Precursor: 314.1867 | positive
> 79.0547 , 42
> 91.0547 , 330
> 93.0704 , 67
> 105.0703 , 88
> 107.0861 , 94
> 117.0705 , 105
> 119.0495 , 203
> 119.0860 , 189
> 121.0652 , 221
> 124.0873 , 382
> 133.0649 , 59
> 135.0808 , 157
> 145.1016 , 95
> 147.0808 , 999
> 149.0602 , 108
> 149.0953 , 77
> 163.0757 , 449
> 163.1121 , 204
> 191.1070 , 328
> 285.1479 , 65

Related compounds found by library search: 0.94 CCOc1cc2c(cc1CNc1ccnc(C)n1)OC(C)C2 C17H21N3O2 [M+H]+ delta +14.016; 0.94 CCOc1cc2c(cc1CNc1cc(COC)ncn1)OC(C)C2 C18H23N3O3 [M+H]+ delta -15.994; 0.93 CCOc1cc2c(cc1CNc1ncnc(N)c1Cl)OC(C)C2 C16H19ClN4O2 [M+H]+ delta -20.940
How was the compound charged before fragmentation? [M+H]+
Candidate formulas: C18H23N3O2 (+1.3 ppm), C16H28NO3P (-4.0 ppm), C17H28ClNO2 (-4.6 ppm), C15H27N3O2S (-9.5 ppm); 26 CHNOPSFCl formulas within 10 ppm
What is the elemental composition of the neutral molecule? C18H23N3O2
Give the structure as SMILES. CCOc1cc2c(cc1CNc1cc(C)nc(C)n1)OC(C)C2
Compound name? N-[(5-ethoxy-2-methyl-2,3-dihydro-1-benzofuran-6-yl)methyl]-2,6-dimethylpyrimidin-4-amine
Instrument: Bruker timsTOF Pro 2
Collision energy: 40 eV
Collision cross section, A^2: 184.4
